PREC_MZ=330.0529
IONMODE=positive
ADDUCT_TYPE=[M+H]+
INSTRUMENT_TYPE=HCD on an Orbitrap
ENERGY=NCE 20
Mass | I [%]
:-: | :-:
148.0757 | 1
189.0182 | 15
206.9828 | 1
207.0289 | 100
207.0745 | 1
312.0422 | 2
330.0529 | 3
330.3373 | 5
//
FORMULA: C17H12ClNO4
GROUPS: amide; phenol; benzene ring; aryl chloride
SMILES: Cc1ccc(Cl)cc1NC(=O)c1cc2ccc(O)cc2oc1=O
